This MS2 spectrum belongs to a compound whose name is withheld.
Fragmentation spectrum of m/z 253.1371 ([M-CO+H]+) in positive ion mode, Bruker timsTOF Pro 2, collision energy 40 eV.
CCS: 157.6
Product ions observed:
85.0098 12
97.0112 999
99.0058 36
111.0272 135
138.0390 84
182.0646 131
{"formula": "C14H20N2O2S", "groups": "amide, lactam, piperazine, thiophene", "smiles": "CC(C)C1C(=O)NCCN1C(=O)CCc1ccsc1"}
